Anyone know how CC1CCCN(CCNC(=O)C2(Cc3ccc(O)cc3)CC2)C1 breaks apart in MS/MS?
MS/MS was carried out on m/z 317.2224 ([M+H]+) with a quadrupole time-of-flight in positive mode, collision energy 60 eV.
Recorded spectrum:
174.092 6 C11H12NO+
147.081 11 C10H11O+
132.058 9 C9H8O+
124.076 8 C7H10NO+
119.087 7 C9H11+
111.068 10 C6H9NO+
107.050 100 C7H7O+
91.055 14 C7H7+
79.054 6 C6H7+
77.039 13 C6H5+
